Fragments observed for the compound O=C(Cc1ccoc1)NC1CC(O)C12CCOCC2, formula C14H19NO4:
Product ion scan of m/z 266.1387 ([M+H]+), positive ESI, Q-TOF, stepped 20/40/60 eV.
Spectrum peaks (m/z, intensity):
81.0345;42[C5H5O+] 93.0707;21[C7H9+] 105.0708;28[C8H9+] 123.0813;46[C8H11O+] 126.0558;23[C6H8NO2+] 140.1079;100[C8H14NO+]
248.1287;26[C14H18NO3+] 266.1392;46[C14H20NO4+]
CCS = 157.1
